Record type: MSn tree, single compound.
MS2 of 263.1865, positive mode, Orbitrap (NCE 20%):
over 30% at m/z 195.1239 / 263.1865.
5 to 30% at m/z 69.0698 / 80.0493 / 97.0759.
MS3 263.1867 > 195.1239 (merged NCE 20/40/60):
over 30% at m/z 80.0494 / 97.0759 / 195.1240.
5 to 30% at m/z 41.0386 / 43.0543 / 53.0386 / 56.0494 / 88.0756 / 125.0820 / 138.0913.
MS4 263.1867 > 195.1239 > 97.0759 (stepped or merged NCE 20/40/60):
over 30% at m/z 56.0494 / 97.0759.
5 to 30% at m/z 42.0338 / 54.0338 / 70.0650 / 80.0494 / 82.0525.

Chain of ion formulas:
C14H23N4O+ -(C5H8)-> C9H15N4O+
Question: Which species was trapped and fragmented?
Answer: [M+H]+
Question: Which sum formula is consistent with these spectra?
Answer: C14H22N4O
Question: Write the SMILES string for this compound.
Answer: n1nc2c(n1C1CC(C)C1)CN(C(=O)C(C)C)CC2
